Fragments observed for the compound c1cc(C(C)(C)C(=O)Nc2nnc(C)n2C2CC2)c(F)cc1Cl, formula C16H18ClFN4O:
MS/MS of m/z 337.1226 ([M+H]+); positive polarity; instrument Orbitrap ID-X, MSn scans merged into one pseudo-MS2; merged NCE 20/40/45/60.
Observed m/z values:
41.0386 / 4.0 C3H5+, 57.0135 / 15.9, 62.0151 / 2.1, 63.0229 / 2.1, 66.9745 / 4.2, 72.9840 / 3.2, 81.0135 / 7.4, 83.0292 / 10.2, 107.0291 / 36.7, 108.0370 / 15.9, 116.9902 / 11.8, 139.0979 / 24.7 C6H11N4+, 143.0058 / 100.0, 171.0371 / 13.7 C9H9ClF+, 337.1221 / 4.1 C16H19ClFN4O+
